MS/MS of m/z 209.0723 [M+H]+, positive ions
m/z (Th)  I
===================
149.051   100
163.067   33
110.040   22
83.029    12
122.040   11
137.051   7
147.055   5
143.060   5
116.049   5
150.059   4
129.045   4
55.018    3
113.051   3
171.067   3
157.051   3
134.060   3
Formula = C10H9FN2O2
Precursor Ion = C10H10FN2O2+
Smiles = O=C(O)CCc1nc2c(F)cccc2[nH]1
Instrument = Orbitrap ID-X
Collision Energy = NCE 60
